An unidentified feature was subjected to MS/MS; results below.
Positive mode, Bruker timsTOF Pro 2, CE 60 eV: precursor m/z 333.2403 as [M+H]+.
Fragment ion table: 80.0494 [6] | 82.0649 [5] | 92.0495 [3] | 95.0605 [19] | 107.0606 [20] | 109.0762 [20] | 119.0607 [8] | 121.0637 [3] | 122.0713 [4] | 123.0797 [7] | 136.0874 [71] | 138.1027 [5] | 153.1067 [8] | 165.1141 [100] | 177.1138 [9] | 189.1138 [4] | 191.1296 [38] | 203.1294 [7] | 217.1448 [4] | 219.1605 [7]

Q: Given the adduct [M+H]+, what is the neutral mass? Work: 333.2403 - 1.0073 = 332.2330 Da.
Formula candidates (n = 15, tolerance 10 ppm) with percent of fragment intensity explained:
C17H28N6O +1.7 ppm, 98%
C16H32N2O5 +5.7 ppm, 51%
C17H33FN2OS +9.8 ppm, 73%
C18H33FO4 -9.8 ppm, 50%
Taking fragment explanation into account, C17H28N6O ranks highest (+1.7 ppm; RDBE 7).
Can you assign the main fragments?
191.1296 C10H15N4+, loss of C7H14N2O
165.1141 C8H13N4+, loss of C9H16N2O
136.0874 C7H10N3+, loss of C10H19N3O
109.0762 C6H9N2+, loss of C11H20N4O
107.0606 C6H7N2+, loss of C11H22N4O
Bond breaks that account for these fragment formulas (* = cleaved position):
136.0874 *c1nc(C)cc(N(C)C)n1
Pretty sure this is 1-{1-[4-(dimethylamino)-6-methylpyrimidin-2-yl]piperidin-4-yl}-3-ethylimidazolidin-2-one, C17H28N6O, SMILES CCN1CCN(C2CCN(c3nc(C)cc(N(C)C)n3)CC2)C1=O.
